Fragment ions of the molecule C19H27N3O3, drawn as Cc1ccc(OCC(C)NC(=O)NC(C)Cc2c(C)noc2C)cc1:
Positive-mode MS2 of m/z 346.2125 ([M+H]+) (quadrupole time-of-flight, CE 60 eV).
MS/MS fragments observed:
[77.0402]=26 [C6H5+]
[79.0556]=13 [C6H7+]
[80.0509]=10 [C5H6N+]
[81.0581]=10 [C5H7N+]
[91.0556]=100 [C7H7+]
[93.0711]=19 [C7H9+]
[96.0819]=26 [C6H10N+]
[107.0502]=22 [C7H7O+]
[109.0660]=12 [C7H9O+]
[121.0658]=66 [C8H9O+]
[138.0924]=7 [C8H12NO+]
[149.0965]=6 [C10H13O+]
